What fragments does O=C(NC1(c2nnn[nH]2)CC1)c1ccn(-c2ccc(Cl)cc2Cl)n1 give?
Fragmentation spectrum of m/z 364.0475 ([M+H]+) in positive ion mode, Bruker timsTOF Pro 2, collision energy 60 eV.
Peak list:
small (≤ 5 %):
108.984 [C6H2Cl+] 171.972 183.972 204.008
medium (5–30 %):
114.034 140.038 [C9H4N2+] 141.045 [C9H5N2+] 144.962 [C6H3Cl2+] 147.995 149.003 175.006 [C9H4ClN2+] 238.978 [C10H5Cl2N2O+]
large (> 30 %):
176.014
CCS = 185.0
